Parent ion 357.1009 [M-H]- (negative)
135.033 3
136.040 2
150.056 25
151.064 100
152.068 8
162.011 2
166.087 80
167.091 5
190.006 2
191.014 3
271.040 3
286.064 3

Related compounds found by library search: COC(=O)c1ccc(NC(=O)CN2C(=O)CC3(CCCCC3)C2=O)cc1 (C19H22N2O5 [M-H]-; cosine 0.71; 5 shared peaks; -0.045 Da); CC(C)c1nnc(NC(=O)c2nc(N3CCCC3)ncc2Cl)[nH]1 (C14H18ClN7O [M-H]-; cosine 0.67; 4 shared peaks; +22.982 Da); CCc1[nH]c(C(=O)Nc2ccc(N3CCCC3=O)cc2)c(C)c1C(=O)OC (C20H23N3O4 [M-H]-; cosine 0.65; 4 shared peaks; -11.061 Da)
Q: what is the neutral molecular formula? C19H19ClN2O3
Main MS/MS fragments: 166.087 C9H12NO2-, 150.056 C8H8NO2-
Substructures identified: amide, methoxy, benzene ring, indole, aryl chloride
Predicted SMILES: COc1cc(OC)cc(N(C)C(=O)Cc2c[nH]c3ccc(Cl)cc23)c1
Which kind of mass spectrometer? Bruker timsTOF Pro 2
Collision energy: 40 eV
CCS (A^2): 177.3
